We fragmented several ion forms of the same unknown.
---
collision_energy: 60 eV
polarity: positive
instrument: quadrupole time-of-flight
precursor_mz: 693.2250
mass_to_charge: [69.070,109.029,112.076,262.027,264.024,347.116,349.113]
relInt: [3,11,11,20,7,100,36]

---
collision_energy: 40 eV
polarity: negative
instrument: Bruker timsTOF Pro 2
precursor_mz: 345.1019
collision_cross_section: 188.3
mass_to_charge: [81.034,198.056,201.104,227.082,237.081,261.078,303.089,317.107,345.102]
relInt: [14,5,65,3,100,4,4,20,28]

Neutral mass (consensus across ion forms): 346.1089 from 693.2250 as [2M+H]+, 346.1092 from 345.1019 as [M-H]-
Question: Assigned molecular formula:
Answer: C18H19ClN2O3
Question: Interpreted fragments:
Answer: from the [M-H]- precursor, 317.107 C17H18ClN2O2-; 237.081 C12H14ClN2O-; 201.104 C12H13N2O-; 198.056 C12H8NO2-; 81.034 C5H5O-
Question: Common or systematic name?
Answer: N-[3-chloro-4-(piperidine-1-carbonyl)phenyl]-2-methylfuran-3-carboxamide
Question: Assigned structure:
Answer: Cc1occc1C(=O)Nc1ccc(C(=O)N2CCCCC2)c(Cl)c1
